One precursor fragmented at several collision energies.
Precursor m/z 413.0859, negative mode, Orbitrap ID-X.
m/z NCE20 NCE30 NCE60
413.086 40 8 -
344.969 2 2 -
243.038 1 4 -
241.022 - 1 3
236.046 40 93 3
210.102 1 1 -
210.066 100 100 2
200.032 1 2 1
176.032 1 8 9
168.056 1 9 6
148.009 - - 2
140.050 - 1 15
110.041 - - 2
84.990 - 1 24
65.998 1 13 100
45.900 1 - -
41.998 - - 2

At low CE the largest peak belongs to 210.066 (C12H8N3O-); by high CE, 65.998 (C3NO-) is largest.
1. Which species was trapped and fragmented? [M-H]-
2. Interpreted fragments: 236.046 C13H6N3O2-, 210.066 C12H8N3O-, 84.990 CF3O-, 65.998 C3NO-
3. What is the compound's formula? C20H13F3N4O3
4. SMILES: O=C(Cc1nnc(-c2ccc3ncccc3c2)o1)Nc1ccc(OC(F)(F)F)cc1
